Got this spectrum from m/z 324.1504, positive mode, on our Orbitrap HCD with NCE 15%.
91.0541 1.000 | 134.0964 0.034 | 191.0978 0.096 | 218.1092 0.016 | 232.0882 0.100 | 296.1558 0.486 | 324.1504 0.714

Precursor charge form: [M+H]+. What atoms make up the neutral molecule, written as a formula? C19H18FN3O. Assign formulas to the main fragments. 296.1558 C18H19FN3+; 232.0882 C12H11FN3O+; 191.0978 C11H12FN2+; 134.0964 C9H12N+; 91.0541 C7H7+. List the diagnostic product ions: 91.0541 = benzyl/tropylium. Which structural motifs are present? lactam, tertiary amine, nitrile, benzene ring, piperazine, aryl fluoride. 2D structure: c1cccc(CN2CCN(Cc3ccc(C#N)cc3F)CC2=O)c1.
